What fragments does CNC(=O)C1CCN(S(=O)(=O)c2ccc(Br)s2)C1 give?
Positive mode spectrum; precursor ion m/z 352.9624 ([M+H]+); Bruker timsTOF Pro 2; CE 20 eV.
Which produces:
strong (>30%): 191.0487 352.9624
medium (5-30%): 111.0919 241.9638 289.0001 321.9204
weak (<5%): 224.8680 293.9257
CCS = 166.9
